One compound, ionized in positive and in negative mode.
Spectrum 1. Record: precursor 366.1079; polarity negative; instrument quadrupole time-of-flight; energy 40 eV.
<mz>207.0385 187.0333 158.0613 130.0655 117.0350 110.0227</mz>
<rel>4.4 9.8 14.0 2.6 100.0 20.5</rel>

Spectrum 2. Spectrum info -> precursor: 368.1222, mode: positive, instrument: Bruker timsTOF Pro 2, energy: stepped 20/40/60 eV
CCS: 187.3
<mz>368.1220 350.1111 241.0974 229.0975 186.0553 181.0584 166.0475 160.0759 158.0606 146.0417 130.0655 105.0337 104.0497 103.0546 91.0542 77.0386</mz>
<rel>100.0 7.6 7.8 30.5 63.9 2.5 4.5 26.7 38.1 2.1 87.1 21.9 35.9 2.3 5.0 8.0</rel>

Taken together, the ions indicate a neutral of 367.1152 from 366.1079 as [M-H]-, 367.1149 from 368.1222 as [M+H]+.
formula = C17H16F3N3O3
fragments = from the [M+H]+ precursor, 229.0975 C13H13N2O2+; 186.0553 C11H8NO2+; 160.0759 C10H10NO+; 158.0606 C10H8NO+; 130.0655 C9H8N+
smiles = c1(-c2ccccc2)nc(C)c(C(=O)NC2CCN(CC(F)(F)F)C2=O)o1
